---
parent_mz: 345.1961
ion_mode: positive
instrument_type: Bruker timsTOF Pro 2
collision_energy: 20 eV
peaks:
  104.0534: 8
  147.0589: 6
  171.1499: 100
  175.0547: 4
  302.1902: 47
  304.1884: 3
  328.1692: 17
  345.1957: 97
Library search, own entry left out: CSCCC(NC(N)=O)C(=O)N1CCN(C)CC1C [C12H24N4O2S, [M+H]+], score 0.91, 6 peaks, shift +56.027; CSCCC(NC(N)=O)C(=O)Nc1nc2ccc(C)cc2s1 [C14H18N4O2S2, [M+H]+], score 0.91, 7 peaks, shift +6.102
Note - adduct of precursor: [M+H]+
Based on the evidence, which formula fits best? C15H28N4O3S
MS2 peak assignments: 328.1692 C15H26N3O3S+, 302.1902 C14H28N3O2S+, 171.1499 C9H19N2O+
Give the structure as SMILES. CSCCC(NC(N)=O)C(=O)N1CCN(C2CCCC2O)CC1
